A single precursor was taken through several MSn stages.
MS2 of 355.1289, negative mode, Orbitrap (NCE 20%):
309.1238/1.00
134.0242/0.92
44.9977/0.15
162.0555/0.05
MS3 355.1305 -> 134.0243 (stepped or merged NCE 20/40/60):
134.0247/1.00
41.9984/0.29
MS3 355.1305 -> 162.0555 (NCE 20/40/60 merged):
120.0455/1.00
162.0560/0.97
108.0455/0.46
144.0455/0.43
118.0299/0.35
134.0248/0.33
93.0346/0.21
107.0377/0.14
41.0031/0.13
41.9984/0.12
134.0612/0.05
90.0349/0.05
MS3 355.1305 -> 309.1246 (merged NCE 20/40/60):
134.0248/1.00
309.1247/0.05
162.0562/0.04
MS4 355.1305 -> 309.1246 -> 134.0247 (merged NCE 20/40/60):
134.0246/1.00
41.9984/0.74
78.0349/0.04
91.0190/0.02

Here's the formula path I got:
C19H19N2O5- -(C12H15NO3)-> C7H4NO2-
C19H19N2O5- -(C10H11NO3)-> C9H8NO2-
C19H19N2O5- -(CH2O2)-> C18H17N2O3- -(C11H13NO)-> C7H4NO2-
What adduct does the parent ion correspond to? [M+HCOO]-
Formula: C18H18N2O3
Tentative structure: Cc1cc(C)cc(NC(=O)CCn2c(=O)oc3ccccc32)c1
